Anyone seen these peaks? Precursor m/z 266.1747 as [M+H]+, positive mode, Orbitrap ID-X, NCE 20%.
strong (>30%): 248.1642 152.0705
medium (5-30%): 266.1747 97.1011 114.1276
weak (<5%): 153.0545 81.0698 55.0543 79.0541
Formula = C15H23NO3
Precursor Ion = C15H24NO3+
Fragments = 248.1642 C15H22NO2+, 153.0545 C8H9O3+, 152.0705 C8H10NO2+, 114.1276 C7H16N+, 97.1011 C7H13+, 81.0698 C6H9+
Neutral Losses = H2O (water) to 248.1642
Groups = carboxylic acid, amide
Smiles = CC1CCC(NC(=O)C2CC=CCC2C(=O)O)CC1
